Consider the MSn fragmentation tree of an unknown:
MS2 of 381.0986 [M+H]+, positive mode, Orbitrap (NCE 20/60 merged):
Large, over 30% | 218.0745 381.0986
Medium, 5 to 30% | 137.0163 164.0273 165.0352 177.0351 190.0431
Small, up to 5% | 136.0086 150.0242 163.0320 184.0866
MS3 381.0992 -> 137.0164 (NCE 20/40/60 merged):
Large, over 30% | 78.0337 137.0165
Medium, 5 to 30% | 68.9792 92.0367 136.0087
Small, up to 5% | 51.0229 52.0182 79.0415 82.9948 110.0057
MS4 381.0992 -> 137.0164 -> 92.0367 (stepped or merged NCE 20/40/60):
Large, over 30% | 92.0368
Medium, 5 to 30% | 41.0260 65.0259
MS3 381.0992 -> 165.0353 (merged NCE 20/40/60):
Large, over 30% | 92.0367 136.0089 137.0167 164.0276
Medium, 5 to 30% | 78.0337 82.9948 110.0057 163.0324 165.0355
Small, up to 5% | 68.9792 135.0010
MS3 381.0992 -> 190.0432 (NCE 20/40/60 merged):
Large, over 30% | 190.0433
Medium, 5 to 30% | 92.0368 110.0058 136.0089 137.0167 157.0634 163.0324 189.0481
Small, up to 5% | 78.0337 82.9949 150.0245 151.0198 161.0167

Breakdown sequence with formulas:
C17H16F3N4OS+ -(C11H11F3N2O)-> C6H5N2S+ -(CHS)-> C5H4N2+
C17H16F3N4OS+ -(C10H9F3NO)-> C7H7N3S+
C17H16F3N4OS+ -(C8H8F3NO)-> C9H8N3S+
Q: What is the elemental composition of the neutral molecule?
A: C17H15F3N4OS
Q: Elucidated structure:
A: C(F)(F)(F)c1cccc(OCC2CCN(c3nc4cnccc4s3)C2)n1
